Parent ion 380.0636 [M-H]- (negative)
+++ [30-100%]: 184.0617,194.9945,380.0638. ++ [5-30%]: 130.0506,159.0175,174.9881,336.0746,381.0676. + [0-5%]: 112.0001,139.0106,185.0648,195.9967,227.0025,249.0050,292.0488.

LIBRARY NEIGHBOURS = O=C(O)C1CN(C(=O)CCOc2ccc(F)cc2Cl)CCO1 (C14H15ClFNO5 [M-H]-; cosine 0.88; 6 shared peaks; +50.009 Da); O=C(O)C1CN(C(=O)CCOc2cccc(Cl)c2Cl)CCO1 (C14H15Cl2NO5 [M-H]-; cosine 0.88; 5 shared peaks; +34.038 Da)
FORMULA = C14H15ClF3N3O4
FRAGMENTS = 336.0746 C13H14ClF3N3O2-, 292.0488 C13H11ClN3O3-, 194.9945 C6H3ClF3N2-, 184.0617 C8H10NO4-, 174.9881 C6H2ClF2N2-, 159.0175 C6H2F3N2-, 130.0506 C5H8NO3-
NEUTRAL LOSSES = CO2 (carbon dioxide) to 336.0746
SMILES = O=C(O)C1CN(C(=O)CCNc2ncc(C(F)(F)F)cc2Cl)CCO1
NAME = 4-(3-{[3-chloro-5-(trifluoromethyl)pyridin-2-yl]amino}propanoyl)morpholine-2-carboxylic acid
INSTRUMENT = Bruker timsTOF Pro 2
COLLISION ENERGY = 20/40/60 eV combined
CCS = 178.9
